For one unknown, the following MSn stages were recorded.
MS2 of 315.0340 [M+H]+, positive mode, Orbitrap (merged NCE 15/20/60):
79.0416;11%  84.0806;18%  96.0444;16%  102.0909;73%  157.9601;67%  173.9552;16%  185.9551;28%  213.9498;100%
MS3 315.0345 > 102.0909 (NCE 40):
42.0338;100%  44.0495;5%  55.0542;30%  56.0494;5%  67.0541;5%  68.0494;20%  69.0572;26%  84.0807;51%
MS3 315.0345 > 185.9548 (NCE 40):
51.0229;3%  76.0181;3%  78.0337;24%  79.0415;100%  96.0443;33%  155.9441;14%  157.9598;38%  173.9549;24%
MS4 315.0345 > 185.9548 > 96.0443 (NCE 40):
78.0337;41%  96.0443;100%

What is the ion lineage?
C12H16BrN2O3+ -(C7H4BrNO2)-> C5H12NO+
C12H16BrN2O3+ -(C6H11NO2)-> C6H5BrNO+
1. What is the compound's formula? C12H15BrN2O3
2. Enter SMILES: CCC1(O)CN(C(=O)Cn2cc(Br)ccc2=O)C1
3. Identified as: 5-bromo-1-[2-(3-ethyl-3-hydroxyazetidin-1-yl)-2-oxoethyl]-1,2-dihydropyridin-2-one
